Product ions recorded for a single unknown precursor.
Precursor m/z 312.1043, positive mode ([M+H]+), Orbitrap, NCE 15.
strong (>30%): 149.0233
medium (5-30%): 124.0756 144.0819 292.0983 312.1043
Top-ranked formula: C15H15F2NO4
Output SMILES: O=C(O)c1cccc(C(=O)NCC23OCCCC2C3(F)F)c1
